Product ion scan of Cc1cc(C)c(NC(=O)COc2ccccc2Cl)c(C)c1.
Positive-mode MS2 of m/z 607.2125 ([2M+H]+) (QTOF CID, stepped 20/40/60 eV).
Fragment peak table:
mz <- c(134.0970, 141.0099, 148.1126, 176.1073, 304.1106)
rel <- c(384, 102, 262, 181, 999)
